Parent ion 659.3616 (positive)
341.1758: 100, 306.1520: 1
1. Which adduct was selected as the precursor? [2M+Na]+
2. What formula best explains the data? C17H23FN4O
3. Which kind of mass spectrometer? Bruker timsTOF Pro 2
4. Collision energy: 60 eV
5. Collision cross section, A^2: 262.6
